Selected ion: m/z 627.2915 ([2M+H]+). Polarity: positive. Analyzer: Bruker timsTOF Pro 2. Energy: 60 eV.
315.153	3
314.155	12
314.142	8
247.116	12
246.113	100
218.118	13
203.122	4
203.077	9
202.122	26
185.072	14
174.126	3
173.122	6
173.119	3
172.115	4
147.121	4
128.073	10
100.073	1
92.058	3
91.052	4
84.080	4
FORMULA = C17H19N3O3
PRECURSOR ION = C34H39N6O6+
FRAGMENTS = 173.122 C12H15N+, 172.115 C12H14N+, 128.073 C6H10NO2+
SMILES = O=C(O)C1CCCCN1C(=O)c1ccc(Cn2ccnc2)cc1
